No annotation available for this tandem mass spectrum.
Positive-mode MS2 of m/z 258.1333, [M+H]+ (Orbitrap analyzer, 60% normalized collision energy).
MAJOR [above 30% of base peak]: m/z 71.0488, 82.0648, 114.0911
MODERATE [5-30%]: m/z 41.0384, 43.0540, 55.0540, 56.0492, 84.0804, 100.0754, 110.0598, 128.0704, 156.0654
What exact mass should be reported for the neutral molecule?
257.1263
Formula, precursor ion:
C12H20NO5+
Main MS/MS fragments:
128.0704 C6H10NO2+, 114.0911 C6H12NO+, 100.0754 C5H10NO+, 82.0648 C5H8N+, 71.0488 C4H7O+
m/z 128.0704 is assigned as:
C6H10NO2+
The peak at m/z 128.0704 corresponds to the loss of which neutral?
C6H10O3
MolecularFormula:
C12H19NO5
Sum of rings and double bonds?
4
Notes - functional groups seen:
carboxylic acid, amide, methoxy, pyrrolidine
SMILES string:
COCC1(C(=O)O)CCCN1C(=O)C1CCCO1
